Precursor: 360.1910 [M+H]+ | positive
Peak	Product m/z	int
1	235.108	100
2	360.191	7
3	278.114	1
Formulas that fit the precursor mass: C14H25F4N3O3 (+1.4 ppm), C12H22FN9O3 (+2.1 ppm), C19H25N3O4 (-2.2 ppm), C18H28F2NO2P (+3.2 ppm), C12H25N9O2S (-4.1 ppm); 24 CHNOPSFCl formulas within 5 ppm
Which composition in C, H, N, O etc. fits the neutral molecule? C19H25N3O4
Which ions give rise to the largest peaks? 235.108 C12H15N2O3+
Translate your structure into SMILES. O=C(NCC1CC(=O)N(c2ccc3c(c2)OCO3)C1)NC1CCCCC1
Which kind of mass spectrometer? Orbitrap ID-X
Which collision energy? NCE 15
